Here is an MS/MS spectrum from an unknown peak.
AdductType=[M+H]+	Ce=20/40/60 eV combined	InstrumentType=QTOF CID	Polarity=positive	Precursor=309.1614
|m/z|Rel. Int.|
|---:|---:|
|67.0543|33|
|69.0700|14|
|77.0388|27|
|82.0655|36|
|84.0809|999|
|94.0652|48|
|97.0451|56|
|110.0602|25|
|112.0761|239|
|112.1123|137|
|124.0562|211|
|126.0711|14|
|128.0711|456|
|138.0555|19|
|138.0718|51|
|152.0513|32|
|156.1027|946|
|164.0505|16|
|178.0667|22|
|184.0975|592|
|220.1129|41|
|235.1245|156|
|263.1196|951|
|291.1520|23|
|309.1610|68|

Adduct [M+H]+ -> M = 309.1614 - 1.0073 = 308.1541 Da
Elemental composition C16H21FN2O3 (+1.6 ppm, RDBE 7), picked from 26 formulas within 10 ppm.
Proposed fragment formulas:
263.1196 C14H16FN2O2+, loss of ethanol (C2H6O)
184.0975 C9H14NO3+, loss of C7H8FN
156.1027 C8H14NO2+, loss of C8H8FNO
128.0711 C6H10NO2+, loss of C10H12FNO
84.0809 C5H10N+, loss of C11H12FNO3; tetrahydropyridinium (piperidine type)
Interpreted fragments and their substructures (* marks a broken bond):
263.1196 *C(=O)N1CCCC(C(=O)Nc2ccc(C)cc2F)C1
184.0975 *C(=O)C1CCCN(C(=O)OCC)C1
156.1027 *C1CCCN(C(=O)OCC)C1
84.0809 *C1CCCN(*)C1
Answer: C16H21FN2O3, CCOC(=O)N1CCCC(C(=O)Nc2ccc(C)cc2F)C1
